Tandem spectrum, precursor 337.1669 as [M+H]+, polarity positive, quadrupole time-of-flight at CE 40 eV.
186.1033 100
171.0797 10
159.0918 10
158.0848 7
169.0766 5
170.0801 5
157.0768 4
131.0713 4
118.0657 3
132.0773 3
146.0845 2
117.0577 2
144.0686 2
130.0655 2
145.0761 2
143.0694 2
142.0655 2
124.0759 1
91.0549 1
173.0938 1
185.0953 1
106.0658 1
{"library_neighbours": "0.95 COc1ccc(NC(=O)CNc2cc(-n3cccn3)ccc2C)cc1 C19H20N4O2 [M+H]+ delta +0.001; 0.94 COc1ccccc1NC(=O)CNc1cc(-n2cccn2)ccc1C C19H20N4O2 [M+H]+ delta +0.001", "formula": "C19H20N4O2", "precursor_ion": "C19H21N4O2+", "rdbe": "12", "groups": "amide, methoxy, aniline nitrogen, benzene ring, pyrazole", "smiles": "COc1cccc(NC(=O)CNc2cc(-n3cccn3)ccc2C)c1"}
